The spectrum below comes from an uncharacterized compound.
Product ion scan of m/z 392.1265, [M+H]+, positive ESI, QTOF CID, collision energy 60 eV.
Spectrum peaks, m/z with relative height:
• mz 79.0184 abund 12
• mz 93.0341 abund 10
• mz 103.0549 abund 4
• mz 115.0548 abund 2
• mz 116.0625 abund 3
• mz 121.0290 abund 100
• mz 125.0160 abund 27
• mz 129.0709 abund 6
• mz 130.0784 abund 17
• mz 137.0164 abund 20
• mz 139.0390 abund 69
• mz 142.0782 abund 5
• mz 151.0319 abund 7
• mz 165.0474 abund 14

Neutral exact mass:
391.1187
Give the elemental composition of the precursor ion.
C20H23ClNO5+
Product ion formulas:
165.0474 C10H10Cl+; 139.0390 C7H7O3+; 137.0164 C8H6Cl+; 130.0784 C10H10+; 125.0160 C7H6Cl+; 121.0290 C7H5O2+; 93.0341 C6H5O+; 79.0184 C5H3O+
Fragment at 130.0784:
C10H10+
Determine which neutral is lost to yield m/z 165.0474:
C10H13NO5
What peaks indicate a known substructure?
125.0160 = chlorobenzyl
MolecularFormula:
C20H22ClNO5
What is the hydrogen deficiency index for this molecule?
10
Groups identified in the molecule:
carboxylic acid, amide, benzene ring, furan, aryl chloride
Can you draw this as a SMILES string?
Cc1oc(CN(C)C(=O)C2(c3ccc(Cl)cc3)CCOCC2)cc1C(=O)O
